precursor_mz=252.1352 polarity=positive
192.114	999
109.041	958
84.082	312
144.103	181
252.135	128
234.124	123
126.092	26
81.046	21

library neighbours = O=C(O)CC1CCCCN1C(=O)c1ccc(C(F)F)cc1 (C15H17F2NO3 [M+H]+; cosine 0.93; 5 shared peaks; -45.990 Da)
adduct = [M+H]+
neutral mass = 251.1270
formula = C12H17N3O3
fragments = 192.114 C10H14N3O+, 109.041 C5H5N2O+, 84.082 C5H10N+
diagnostic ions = 84.082 = tetrahydropyridinium (piperidine type)
smiles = Cc1c[nH]nc1C(=O)N1CCCCC1CC(=O)O
instrument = Bruker timsTOF Pro 2
collision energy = stepped 20/40/60 eV
